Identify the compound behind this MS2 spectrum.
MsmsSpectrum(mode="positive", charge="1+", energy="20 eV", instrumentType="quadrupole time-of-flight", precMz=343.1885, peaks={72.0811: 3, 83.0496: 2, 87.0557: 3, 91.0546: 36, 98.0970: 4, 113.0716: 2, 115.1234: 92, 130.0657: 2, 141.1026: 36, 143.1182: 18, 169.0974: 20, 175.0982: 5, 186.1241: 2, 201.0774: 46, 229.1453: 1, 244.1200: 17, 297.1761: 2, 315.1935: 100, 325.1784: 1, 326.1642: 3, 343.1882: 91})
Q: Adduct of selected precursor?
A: [M+H]+
Q: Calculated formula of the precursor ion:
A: C17H23N6O2+
Q: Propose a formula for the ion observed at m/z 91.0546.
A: C7H7+
Q: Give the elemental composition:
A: C17H22N6O2
Q: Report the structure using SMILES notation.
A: CC(C)C1C(=O)NCCN1C(=O)Nc1cn(Cc2ccccc2)nn1
